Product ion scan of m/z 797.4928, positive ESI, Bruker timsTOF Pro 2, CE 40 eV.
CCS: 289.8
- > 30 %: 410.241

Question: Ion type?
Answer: [2M+Na]+
Question: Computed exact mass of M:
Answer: 387.2522
Question: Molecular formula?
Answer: C22H33N3O3
Question: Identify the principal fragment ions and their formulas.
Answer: 410.241 C22H33N3NaO3+
